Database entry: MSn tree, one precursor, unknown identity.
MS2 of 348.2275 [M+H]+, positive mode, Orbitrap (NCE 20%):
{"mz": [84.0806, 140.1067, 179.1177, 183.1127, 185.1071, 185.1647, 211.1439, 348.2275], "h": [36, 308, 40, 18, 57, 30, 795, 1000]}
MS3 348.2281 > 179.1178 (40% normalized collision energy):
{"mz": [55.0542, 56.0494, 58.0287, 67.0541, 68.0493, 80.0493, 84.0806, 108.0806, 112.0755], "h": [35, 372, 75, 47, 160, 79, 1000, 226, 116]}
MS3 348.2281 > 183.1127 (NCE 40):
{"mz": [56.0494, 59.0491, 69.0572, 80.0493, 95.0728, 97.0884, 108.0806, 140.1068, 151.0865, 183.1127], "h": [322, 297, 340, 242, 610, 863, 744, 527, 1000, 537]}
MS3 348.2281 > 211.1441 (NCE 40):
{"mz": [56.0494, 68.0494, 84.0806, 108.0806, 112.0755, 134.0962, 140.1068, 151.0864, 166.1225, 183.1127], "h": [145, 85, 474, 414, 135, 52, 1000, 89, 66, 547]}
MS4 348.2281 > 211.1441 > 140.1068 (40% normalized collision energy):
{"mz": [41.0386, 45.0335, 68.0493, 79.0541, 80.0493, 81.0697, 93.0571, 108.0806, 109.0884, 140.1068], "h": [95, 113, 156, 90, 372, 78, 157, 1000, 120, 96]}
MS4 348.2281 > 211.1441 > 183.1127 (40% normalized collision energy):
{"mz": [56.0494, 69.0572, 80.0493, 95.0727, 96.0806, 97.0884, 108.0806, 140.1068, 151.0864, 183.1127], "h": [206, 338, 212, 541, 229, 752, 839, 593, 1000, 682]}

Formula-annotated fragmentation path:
C19H30N3O3+ -(C9H15NO2)-> C10H15N2O+
C19H30N3O3+ -(C10H15NO)-> C9H15N2O2+
C19H30N3O3+ -(C8H11NO)-> C11H19N2O2+ -(C3H5NO)-> C8H14NO+
C19H30N3O3+ -(C8H11NO)-> C11H19N2O2+ -(C2H4)-> C9H15N2O2+
Formula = C19H29N3O3
Smiles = CCOc1ccccc1NC(=O)N1CCC(N2CCC(OC)C2)CC1
